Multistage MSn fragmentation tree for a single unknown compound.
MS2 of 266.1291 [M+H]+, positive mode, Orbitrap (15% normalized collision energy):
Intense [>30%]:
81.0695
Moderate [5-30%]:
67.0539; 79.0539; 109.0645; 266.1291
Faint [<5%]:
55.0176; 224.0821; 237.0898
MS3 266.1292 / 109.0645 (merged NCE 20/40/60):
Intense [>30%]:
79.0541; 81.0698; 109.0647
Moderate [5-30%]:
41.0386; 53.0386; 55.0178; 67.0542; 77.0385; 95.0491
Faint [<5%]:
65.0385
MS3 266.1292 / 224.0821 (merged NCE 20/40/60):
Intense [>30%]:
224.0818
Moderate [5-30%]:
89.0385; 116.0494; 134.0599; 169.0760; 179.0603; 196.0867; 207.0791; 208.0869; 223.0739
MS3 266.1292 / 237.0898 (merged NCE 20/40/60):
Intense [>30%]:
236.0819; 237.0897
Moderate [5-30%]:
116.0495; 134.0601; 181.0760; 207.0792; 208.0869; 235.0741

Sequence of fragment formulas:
C16H16N3O+, minus C3H6 gives C13H10N3O+
C16H16N3O+, minus C2H5 gives C14H11N3O+
- Determine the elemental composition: C16H15N3O
- SMILES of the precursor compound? c1cc(-c2noc(C3CC3C3CC3)n2)c2cc[nH]c2c1
